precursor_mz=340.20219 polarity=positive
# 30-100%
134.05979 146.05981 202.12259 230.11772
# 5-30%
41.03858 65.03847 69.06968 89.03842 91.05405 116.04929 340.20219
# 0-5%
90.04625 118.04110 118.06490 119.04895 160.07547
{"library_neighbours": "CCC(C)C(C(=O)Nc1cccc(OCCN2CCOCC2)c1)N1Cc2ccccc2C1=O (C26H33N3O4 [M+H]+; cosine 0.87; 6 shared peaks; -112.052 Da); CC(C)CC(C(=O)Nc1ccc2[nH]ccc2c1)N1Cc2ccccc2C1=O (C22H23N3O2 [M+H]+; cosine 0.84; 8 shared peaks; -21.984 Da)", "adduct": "[M+H]+", "neutral_mass": "339.1947", "candidate_formulas": "C11H27FN7O2P (+0.4 ppm), C20H25N3O2 (+0.7 ppm), C17H29ClF3N (+2.5 ppm), C10H26FN9OS (-4.7 ppm); 15 CHNOPSFCl formulas within 5 ppm", "formula": "C20H25N3O2", "groups": "amide, lactam, benzene ring", "smiles": "CCC(C)C(C(=O)NCCn1cccc1)N1Cc2ccccc2C1=O", "instrument": "Orbitrap ID-X, MSn scans merged into one pseudo-MS2", "collision_energy": "merged NCE 15/20/40/60"}
